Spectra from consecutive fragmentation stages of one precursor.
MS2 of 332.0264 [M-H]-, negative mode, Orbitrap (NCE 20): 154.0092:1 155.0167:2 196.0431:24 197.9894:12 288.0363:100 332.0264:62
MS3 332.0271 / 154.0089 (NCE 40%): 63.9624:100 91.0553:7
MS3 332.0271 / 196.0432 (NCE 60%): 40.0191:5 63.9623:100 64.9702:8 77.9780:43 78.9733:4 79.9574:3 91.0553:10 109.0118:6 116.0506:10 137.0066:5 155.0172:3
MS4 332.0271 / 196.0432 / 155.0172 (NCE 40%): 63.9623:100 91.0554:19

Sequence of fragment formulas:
C12H14NO6S2-, minus C5H8NO4S gives C7H6O2S-
C12H14NO6S2-, minus C3H4O4S gives C9H10NO2S-, minus C2H3N gives C7H7O2S-
Molecular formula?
C12H15NO6S2
In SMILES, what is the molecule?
Cc1cc(C(=O)O)ccc1S(=O)(=O)N1CCS(=O)(=O)CC1
